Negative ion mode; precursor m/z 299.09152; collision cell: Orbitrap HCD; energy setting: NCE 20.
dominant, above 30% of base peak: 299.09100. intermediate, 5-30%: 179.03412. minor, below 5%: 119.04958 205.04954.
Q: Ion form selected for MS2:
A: [M-H]-
Q: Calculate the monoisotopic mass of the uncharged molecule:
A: 300.0998
Q: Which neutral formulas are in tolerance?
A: C18H17FOS (+1.3 ppm), C11H25O3PS2 (+1.7 ppm), C15H18F2O2S (-2.5 ppm), C17H16O5 (-3.3 ppm), C10H21FN2O3S2 (+3.4 ppm); 22 CHNOPSFCl formulas within 5 ppm
Q: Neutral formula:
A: C17H16O5
Q: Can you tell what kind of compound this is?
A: Phenylpropanoids and polyketides > Flavonoids > Flavans
Q: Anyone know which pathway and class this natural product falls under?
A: Shikimates and Phenylpropanoids / Flavonoids / Flavanones
Q: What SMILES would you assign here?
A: Cc1c(O)c(C)c2c(c1O)C(=O)CC(c1ccc(O)cc1)O2
Q: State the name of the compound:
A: Farrerol
Q: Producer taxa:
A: Rhododendron dauricum, Rhododendron farrerae and 3 more
